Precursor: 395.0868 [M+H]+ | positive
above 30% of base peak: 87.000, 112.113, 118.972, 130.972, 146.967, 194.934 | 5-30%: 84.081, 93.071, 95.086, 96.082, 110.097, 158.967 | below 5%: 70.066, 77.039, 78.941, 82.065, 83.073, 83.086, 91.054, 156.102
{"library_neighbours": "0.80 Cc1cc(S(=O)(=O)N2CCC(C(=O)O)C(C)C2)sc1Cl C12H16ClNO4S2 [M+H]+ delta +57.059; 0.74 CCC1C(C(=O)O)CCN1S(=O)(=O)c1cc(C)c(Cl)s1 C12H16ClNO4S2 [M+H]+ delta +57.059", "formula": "C15H23ClN2O4S2", "fragments": "194.934 C5H4ClO2S2+; 130.972 C5H4ClS+; 118.972 C4H4ClS+; 112.113 C7H14N+; 110.097 C7H12N+; 96.082 C6H10N+; 95.086 C7H11+; 84.081 C5H10N+", "diagnostic_ions": "84.081 = tetrahydropyridinium (piperidine type)", "rdbe": "5", "smiles": "CCOC(=O)N1CCC(C(C)NS(=O)(=O)c2cc(C)c(Cl)s2)CC1", "instrument": "Bruker timsTOF Pro 2", "collision_energy": "60 eV", "ccs": "182.5"}
